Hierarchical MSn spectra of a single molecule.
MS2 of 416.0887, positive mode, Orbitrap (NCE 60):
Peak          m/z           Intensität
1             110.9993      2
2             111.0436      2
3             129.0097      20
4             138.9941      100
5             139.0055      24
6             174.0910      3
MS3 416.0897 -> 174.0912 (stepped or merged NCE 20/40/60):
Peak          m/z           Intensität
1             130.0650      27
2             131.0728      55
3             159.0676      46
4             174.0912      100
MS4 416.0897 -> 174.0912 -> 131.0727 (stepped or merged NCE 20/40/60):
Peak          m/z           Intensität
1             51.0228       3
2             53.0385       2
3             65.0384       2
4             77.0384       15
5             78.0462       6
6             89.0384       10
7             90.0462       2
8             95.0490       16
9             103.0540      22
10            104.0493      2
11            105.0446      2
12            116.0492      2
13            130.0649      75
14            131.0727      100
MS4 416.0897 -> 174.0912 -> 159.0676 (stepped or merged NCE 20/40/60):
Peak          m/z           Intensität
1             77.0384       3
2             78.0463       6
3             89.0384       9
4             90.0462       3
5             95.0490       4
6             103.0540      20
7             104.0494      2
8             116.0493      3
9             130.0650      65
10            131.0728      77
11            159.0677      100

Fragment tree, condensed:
C21H19ClNO6+ -(C10H7ClO5)-> C11H12NO+ -(C2H3O)-> C9H9N+
C21H19ClNO6+ -(C10H7ClO5)-> C11H12NO+ -(CH3)-> C10H9NO+
adduct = [M+H]+
formula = C21H18ClNO6
class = Organoheterocyclic compounds > Indoles and derivatives > Benzoylindoles
smiles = COc1ccc2c(c1)c(CC(=O)OCC(=O)O)c(C)n2C(=O)c1ccc(Cl)cc1
name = acemetacin
